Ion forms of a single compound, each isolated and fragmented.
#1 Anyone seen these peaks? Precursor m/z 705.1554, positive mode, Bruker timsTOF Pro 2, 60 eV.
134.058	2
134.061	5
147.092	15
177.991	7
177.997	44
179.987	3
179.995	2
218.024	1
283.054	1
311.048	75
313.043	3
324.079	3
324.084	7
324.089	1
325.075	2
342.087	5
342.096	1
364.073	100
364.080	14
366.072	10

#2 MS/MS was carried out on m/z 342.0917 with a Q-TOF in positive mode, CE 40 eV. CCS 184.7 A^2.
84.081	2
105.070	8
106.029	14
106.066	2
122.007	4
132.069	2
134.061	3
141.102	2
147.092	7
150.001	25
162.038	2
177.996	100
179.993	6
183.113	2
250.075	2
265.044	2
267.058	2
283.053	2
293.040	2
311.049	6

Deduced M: 341.0831 from 705.1554 as [2M+Na]+, 341.0844 from 342.0917 as [M+H]+.
What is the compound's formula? C17H15N3O3S. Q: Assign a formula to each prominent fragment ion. from the [M+H]+ precursor, 311.049 C16H11N2O3S+; 177.996 C8H4NO2S+; 150.001 C7H4NOS+; 147.092 C9H11N2+; 122.007 C6H4NS+. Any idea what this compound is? 2-(furan-3-yl)-N-[2-methyl-5-(methylcarbamoyl)phenyl]-1,3-thiazole-4-carboxamide. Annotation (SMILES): CNC(=O)c1ccc(C)c(NC(=O)c2csc(-c3ccoc3)n2)c1.
